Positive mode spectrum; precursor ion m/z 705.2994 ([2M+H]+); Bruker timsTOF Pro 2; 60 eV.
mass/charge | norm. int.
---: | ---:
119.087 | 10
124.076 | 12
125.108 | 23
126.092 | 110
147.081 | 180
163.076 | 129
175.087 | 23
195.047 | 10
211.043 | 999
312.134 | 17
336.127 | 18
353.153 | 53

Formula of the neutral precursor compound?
C17H24N2O4S
Precursor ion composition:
C34H49N4O8S2+
Best-matching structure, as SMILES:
CC1(C)NC(=O)CCC1NS(=O)(=O)c1ccc2c(c1)CC(C)(C)O2
Q: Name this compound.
N-(2,2-dimethyl-6-oxopiperidin-3-yl)-2,2-dimethyl-2,3-dihydro-1-benzofuran-5-sulfonamide
